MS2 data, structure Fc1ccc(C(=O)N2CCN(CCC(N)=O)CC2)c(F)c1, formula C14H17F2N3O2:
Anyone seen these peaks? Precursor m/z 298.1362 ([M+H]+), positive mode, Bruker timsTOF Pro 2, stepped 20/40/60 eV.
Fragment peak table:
peak 98.0846 24 "C5H10N2+"
peak 113.0204 175 "C6H3F2+"
peak 141.0155 1000 "C7H3F2O+"
peak 184.0575 93 "C9H8F2NO+"
peak 210.0729 65 "C11H10F2NO+"
peak 239.0994 719 "C12H13F2N2O+"
peak 298.1366 178 "C14H18F2N3O2+"
Ion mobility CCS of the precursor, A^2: 168.9
